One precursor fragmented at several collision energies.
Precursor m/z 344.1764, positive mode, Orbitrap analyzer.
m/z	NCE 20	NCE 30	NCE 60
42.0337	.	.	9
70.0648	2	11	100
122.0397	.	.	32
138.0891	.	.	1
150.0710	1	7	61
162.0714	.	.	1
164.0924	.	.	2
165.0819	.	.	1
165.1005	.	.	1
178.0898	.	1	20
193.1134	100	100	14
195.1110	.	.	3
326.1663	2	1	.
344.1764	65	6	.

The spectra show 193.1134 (C11H14FN2+) as the strongest signal at low energy, with 70.0648 (C4H8N+) taking its place at high energy.
Q: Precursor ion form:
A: [M+H]+
Q: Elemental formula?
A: C19H22FN3O2
Q: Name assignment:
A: 2-[4-(4-fluorophenyl)-1-piperazinyl]-N-(2-hydroxy-5-methylphenyl)acetamide
Q: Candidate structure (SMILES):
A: Cc1ccc(O)c(NC(=O)CN2CCN(c3ccc(F)cc3)CC2)c1
